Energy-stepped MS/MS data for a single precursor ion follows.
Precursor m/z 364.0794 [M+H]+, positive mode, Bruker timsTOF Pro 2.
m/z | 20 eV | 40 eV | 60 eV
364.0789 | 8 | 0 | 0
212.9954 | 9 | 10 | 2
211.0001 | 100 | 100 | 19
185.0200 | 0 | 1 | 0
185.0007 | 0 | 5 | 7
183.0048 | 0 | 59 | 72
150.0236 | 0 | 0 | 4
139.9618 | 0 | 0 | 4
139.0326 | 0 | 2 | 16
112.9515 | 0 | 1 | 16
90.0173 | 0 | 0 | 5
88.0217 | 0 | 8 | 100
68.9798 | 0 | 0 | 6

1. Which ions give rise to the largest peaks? 211.0001 C8H7N2OS2+; 183.0048 C7H7N2S2+
2. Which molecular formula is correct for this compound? C16H17N3O3S2
3. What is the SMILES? COc1ccc(OC)c(NC(=O)c2cc3sc(N(C)C)nc3s2)c1
